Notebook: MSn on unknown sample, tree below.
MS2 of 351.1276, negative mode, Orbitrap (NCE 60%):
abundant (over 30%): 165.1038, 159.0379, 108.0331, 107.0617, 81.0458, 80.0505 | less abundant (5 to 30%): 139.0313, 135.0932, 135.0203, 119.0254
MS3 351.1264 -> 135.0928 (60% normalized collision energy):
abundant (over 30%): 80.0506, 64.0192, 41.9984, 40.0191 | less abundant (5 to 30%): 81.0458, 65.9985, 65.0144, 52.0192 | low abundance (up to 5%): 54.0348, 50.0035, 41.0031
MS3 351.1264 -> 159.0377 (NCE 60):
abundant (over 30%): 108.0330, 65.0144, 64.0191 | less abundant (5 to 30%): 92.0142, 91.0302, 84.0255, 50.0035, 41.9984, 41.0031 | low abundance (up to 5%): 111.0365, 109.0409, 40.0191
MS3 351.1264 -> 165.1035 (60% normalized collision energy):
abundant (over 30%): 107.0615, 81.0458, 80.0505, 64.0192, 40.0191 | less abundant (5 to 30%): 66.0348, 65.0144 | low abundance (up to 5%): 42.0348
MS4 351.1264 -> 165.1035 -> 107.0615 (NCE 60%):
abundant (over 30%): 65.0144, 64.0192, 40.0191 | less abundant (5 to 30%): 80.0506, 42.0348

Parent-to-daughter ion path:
C16H17F2N4O3- -(C8H6F2N2O3)-> C8H11N2-
C16H17F2N4O3- -(C10H12N2O2)-> C6H5F2N2O-
C16H17F2N4O3- -(C7H4F2N2O2)-> C9H13N2O- -(C3H6O)-> C6H7N2-
{"adduct": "[M-H]-", "formula": "C16H18F2N4O3", "smiles": "Cc1c(C(=O)Nc2ccc(OC(F)F)nc2)cnn1C1CCOCC1"}
